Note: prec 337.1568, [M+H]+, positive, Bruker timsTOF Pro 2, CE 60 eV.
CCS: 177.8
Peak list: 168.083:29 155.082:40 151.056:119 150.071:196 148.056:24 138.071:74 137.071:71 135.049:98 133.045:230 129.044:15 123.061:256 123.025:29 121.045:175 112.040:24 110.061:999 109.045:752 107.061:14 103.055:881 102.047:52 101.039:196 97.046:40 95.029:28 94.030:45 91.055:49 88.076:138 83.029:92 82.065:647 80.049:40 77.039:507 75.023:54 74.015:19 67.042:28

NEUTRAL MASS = 336.1485
PRECURSOR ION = C17H22FN2O4+
FRAGMENTS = 123.061 C8H8F+, 109.045 C7H6F+, 103.055 C8H7+, 82.065 C5H8N+, 77.039 C6H5+
DIAGNOSTIC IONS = 109.045 = fluorobenzyl; 77.039 = phenyl
FORMULA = C17H21FN2O4
RDBE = 8
GROUPS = amide, lactam, methoxy, benzene ring, aryl fluoride
SMILES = COCCN1CC(C(=O)NC2(c3ccccc3F)COC2)CC1=O
